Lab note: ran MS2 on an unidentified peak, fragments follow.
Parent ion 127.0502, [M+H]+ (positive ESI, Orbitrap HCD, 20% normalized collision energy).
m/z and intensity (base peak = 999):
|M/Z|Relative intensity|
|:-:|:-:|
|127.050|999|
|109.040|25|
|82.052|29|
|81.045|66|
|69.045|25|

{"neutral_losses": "CH2O2 (formic acid (or H2O + CO)) to 81.045", "formula": "C5H6N2O2", "rdbe": "4", "groups": "carboxylic acid, imidazole", "smiles": "O=C(O)Cn1ccnc1", "name": "1-Imidazoleacetic acid"}
